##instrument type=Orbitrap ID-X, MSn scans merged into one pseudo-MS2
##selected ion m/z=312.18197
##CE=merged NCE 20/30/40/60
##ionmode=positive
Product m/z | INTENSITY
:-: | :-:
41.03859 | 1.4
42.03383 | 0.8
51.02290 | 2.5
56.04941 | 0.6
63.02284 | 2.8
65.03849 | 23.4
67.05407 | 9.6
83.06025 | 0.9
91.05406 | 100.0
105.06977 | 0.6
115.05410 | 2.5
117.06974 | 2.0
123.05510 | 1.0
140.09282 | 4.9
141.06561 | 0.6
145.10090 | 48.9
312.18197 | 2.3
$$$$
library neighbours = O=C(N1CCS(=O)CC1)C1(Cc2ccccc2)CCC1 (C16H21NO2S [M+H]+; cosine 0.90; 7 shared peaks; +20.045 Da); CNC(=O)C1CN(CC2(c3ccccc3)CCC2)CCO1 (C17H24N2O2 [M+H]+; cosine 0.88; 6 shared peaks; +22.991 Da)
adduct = [M+H]+
formula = C17H21N5O
precursor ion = C17H22N5O+
fragments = 145.10090 C11H13+, 91.05406 C7H7+, 65.03849 C5H5+
smiles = C1CC(c2nn[nH]n2)CN1C(=O)C1(c2ccccc2)CCCC1
